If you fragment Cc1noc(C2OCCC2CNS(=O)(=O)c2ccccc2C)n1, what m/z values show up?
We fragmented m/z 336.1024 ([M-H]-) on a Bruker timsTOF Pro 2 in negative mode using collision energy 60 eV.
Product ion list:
{"peakList": [[63.965, 18], [69.034, 3], [77.967, 10], [78.974, 61], [91.056, 32], [94.031, 2], [96.959, 4], [106.067, 28], [107.050, 23], [116.050, 4], [125.070, 7], [155.015, 4], [155.017, 4], [170.028, 100]]}
Ion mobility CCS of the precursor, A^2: 175.6
